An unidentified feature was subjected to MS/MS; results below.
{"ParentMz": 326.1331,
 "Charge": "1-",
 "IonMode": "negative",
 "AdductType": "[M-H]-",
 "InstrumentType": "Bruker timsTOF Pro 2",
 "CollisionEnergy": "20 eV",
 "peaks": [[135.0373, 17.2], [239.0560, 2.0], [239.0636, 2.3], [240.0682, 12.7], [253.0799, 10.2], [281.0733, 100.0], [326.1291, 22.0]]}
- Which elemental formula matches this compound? C18H18FN3O2
- Give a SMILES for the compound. CN(C)C(=O)COc1cccc(CNc2ccc(F)cc2C#N)c1
